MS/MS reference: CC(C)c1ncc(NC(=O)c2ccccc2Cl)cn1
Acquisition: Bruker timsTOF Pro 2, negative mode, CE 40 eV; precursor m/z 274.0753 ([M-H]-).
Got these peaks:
MZ	Abund	Annotation
95.025	2
120.019	3	C5H2N3O-
146.037	27	C7H4N3O-
147.044	72	C7H5N3O-
162.068	100
219.072	2
222.064	4	C13H8N3O-
274.073	4	C14H13ClN3O-
